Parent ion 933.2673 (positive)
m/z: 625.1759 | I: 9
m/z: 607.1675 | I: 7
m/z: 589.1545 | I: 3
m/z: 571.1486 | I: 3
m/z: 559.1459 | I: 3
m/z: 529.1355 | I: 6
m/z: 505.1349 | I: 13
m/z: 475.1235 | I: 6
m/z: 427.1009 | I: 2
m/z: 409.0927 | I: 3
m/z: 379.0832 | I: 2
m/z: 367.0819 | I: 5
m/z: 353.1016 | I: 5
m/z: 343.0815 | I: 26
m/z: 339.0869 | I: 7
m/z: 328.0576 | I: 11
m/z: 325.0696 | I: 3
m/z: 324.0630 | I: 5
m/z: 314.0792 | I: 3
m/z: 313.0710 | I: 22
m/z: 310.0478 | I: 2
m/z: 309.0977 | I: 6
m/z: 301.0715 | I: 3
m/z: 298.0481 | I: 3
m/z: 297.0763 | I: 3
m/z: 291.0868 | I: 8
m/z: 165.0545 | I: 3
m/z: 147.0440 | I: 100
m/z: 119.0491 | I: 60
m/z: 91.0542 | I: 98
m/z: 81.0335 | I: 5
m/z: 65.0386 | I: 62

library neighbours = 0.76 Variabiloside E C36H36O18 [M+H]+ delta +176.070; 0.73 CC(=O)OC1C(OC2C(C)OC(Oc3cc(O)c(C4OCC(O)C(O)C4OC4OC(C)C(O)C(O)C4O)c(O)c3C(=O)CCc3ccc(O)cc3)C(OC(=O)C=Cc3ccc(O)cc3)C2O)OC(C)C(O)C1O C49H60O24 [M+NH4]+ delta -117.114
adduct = [M+H]+
neutral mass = 932.2586
formula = C43H48O23
precursor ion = C43H49O23+
fragments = 343.0815 C18H15O7+; 147.0440 C9H7O2+; 119.0491 C8H7O+; 91.0542 C7H7+; 65.0386 C5H5+
rdbe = 20
class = Phenylpropanoids and polyketides > Flavonoids > Flavonoid glycosides
smiles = COc1cc(-c2cc(=O)c3c(O)c(C4OC(CO)C(O)C(OC5OC(CO)C(O)C(O)C5OC5OC(CO)C(O)C(O)C5O)C4OC(=O)C=Cc4ccc(O)cc4)c(O)cc3o2)ccc1O
instrument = Orbitrap ID-X, MSn scans merged into one pseudo-MS2
collision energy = NCE 20/30/40/60 merged
